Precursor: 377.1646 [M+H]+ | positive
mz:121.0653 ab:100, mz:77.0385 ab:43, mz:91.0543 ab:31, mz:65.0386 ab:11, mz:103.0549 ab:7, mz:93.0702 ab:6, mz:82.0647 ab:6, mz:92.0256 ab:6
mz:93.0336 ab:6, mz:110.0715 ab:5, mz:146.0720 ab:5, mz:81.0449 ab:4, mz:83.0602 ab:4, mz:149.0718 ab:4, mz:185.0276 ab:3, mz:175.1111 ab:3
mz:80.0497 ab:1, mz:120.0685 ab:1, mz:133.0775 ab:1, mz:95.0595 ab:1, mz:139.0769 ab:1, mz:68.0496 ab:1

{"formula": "C18H24N4O3S", "fragments": "121.0653 C8H9O+, 103.0549 C8H7+, 91.0543 C7H7+, 77.0385 C6H5+, 65.0386 C5H5+", "name": "1-(3-ethoxybenzenesulfonyl)-4-{1H,4H,5H,6H-pyrrolo[3,4-c]pyrazol-1-yl}piperidine", "smiles": "CCOc1cccc(S(=O)(=O)N2CCC(n3ncc4c3CNC4)CC2)c1", "instrument": "Bruker timsTOF Pro 2", "collision_energy": "60 eV", "ccs": "187.6"}
